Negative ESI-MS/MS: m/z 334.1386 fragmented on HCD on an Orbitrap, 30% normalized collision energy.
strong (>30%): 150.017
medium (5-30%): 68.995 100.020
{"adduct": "[M-H]-", "candidate_formulas": "C14H20F3N3O3 (+0.6 ppm), C12H17N9O3 (+1.3 ppm), C10H19F2N9S (+2.0 ppm), C11H21F4N3O4 (-2.8 ppm); 22 CHNOPSFCl formulas within 5 ppm", "formula": "C14H20F3N3O3", "smiles": "Cc1noc(C(F)(F)F)c1C(=O)NCC(C)(C)N1CCOCC1"}
